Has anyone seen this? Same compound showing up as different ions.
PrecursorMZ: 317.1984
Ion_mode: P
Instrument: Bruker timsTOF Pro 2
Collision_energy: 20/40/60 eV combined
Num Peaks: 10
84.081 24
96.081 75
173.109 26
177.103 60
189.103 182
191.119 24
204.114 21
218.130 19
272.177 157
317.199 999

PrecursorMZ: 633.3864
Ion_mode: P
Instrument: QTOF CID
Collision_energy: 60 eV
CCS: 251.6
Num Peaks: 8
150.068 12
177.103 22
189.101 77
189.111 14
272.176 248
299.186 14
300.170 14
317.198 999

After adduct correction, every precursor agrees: 316.1911 from 317.1984 as [M+H]+; 316.1896 from 633.3864 as [2M+H]+.
{"formula": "C17H24N4O2", "fragments": "from the [M+H]+ precursor, 272.177 C16H22N3O+; 189.103 C11H13N2O+; 177.103 C10H13N2O+; 96.081 C6H10N+", "smiles": "NC(=O)c1cc(N2CCC(CN3CCCCC3=O)CC2)ccn1"}
